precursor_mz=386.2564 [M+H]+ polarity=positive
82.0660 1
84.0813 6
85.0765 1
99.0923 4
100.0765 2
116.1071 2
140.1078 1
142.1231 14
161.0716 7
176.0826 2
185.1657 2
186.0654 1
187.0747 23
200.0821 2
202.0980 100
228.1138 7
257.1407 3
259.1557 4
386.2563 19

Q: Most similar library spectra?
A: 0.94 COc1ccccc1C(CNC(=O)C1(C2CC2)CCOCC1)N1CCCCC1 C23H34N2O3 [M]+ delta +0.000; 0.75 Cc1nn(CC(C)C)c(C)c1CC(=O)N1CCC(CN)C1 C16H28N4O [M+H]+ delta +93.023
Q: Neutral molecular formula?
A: C21H31N5O2
Q: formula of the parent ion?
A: C21H32N5O2+
Q: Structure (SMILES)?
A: C1CN(CC2CN(C(C)C)CCO2)CCN1c1ncnc2cccc(OC)c12
Q: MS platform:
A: Bruker timsTOF Pro 2
Q: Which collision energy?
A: 40 eV
